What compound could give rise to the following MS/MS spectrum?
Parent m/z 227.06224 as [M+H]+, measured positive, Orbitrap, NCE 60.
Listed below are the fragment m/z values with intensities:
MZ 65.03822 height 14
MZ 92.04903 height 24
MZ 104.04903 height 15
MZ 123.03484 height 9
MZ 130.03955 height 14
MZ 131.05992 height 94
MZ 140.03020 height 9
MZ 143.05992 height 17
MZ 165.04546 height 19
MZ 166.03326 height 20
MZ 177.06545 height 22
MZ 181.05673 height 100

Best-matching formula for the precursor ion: C10H9F2N2O2+. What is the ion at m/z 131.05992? C8H7N2+. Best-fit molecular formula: C10H8F2N2O2. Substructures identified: carboxylic acid, benzene ring, imidazole. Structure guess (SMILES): Cn1c(C(F)(F)C(=O)O)nc2ccccc21.
